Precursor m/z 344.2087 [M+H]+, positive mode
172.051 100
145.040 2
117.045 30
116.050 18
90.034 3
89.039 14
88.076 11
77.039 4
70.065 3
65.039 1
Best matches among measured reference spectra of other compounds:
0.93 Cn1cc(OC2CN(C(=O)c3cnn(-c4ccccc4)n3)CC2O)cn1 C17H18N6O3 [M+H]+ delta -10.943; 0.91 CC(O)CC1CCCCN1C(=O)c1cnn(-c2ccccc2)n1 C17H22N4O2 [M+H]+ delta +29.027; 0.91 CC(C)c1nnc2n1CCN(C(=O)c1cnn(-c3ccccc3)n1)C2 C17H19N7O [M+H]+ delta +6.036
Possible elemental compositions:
C15H26FN5O3 (-1.6 ppm), C18H25N5O2 (+1.7 ppm), C13H26ClN9 (+4.2 ppm); 29 CHNOPSFCl formulas within 10 ppm
MolecularFormula:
C18H25N5O2
Peak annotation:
172.051 C9H6N3O+; 88.076 C4H10NO+; 77.039 C6H5+
Moieties:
amide; tertiary amine; benzene ring; morpholine
Inferred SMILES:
CCC(C)(CNC(=O)c1cnn(-c2ccccc2)n1)N1CCOCC1
Which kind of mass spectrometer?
Bruker timsTOF Pro 2
CE:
60 eV
CCS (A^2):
186.9
